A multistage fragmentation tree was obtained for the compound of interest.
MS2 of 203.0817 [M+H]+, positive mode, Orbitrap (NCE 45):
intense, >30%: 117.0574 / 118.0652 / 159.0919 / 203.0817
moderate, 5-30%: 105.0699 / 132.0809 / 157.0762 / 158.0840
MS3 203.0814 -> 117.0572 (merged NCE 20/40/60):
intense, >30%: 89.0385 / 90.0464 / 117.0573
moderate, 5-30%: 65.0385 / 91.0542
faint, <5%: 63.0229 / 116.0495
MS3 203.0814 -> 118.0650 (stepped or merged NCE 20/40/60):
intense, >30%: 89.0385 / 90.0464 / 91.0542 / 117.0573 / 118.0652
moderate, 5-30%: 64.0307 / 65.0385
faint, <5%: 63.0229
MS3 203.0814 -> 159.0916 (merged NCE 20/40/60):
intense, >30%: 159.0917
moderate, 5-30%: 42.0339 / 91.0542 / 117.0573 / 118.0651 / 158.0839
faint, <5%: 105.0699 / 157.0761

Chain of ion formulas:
C11H11N2O2+ -(CO2)-> C10H11N2+
{"formula": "C11H10N2O2", "smiles": "Cc1cc(-n2ccnc2)ccc1C(=O)O", "name": "4-(1H-imidazol-1-yl)-2-methylbenzoic acid"}
